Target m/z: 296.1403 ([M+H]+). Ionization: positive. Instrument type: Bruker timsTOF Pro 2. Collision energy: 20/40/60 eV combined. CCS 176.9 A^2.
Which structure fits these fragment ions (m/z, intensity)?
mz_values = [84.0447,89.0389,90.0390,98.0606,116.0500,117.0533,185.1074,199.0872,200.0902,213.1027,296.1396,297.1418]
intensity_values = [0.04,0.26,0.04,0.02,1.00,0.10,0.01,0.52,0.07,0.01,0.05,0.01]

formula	C17H17N3O2
fragments	199.0872 C12H11N2O+, 116.0500 C8H6N+, 89.0389 C7H5+
groups	amide, lactam, nitrile, benzene ring, alkyne
smiles	CC#CCNC(=O)C1CCC(=O)N1Cc1cccc(C#N)c1
